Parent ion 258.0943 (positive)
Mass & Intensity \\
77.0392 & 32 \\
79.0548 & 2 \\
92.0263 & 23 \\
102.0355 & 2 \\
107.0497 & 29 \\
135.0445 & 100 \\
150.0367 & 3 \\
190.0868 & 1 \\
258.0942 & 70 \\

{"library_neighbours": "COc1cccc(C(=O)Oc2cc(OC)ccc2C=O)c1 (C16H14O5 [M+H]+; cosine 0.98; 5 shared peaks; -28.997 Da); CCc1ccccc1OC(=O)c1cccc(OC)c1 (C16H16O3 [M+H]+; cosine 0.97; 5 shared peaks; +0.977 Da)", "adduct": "[M+H]+", "candidate_formulas": "C12H13F2NO3 (+2.6 ppm), C9H20ClNO3S (+6.9 ppm), C8H20NO4PS (+7.6 ppm), C6H16ClN5O4 (-8.0 ppm), C7H16FN3O4S (+9.6 ppm); 17 CHNOPSFCl formulas within 10 ppm", "formula": "C12H13F2NO3", "diagnostic_ions": "135.0445 = methylenedioxybenzyl or methoxybenzoyl", "groups": "amide, methoxy, benzene ring", "smiles": "COc1cccc(C(=O)N2CC(OC(F)F)C2)c1", "instrument": "Bruker timsTOF Pro 2", "collision_energy": "20/40/60 eV combined", "ccs": "155.4"}
